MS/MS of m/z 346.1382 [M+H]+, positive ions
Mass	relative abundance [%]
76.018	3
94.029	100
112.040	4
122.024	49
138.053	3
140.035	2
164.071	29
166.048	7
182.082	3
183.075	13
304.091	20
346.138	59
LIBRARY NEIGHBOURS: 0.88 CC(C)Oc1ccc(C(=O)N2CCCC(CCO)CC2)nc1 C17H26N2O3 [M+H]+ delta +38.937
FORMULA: C15H18F3N3O3
PRECURSOR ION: C15H19F3N3O3+
FRAGMENTS: 304.091 C12H13F3N3O3+; 183.075 C6H10F3N2O+; 166.048 C6H7F3NO+; 122.024 C6H4NO2+; 94.029 C5H4NO+
SMILES: NC(=O)C1CN(C(=O)c2ccc(OC(C)C)cn2)CC1C(F)(F)F
INSTRUMENT: Bruker timsTOF Pro 2
COLLISION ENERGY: 20/40/60 eV combined
CCS: 175.7
